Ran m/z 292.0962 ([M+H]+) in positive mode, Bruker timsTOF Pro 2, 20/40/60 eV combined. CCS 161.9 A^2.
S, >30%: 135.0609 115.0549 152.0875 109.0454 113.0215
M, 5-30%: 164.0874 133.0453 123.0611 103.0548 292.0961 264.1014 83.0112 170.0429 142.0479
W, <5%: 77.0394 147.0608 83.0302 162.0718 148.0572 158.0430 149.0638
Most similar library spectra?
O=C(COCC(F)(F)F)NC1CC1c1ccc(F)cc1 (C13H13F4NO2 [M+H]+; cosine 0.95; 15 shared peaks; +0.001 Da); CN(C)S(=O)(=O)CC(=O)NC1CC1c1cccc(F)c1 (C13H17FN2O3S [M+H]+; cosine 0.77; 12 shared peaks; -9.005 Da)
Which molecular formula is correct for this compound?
C13H13F4NO2
Major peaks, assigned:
264.1014 C12H14F4NO+, 170.0429 C5H7F3NO2+, 164.0874 C10H11FN+, 152.0875 C9H11FN+, 135.0609 C9H8F+, 133.0453 C9H6F+, 113.0215 C3H4F3O+, 83.0112 C2H2F3+
Structure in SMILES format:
O=C(COCC(F)(F)F)NC1CC1c1cccc(F)c1
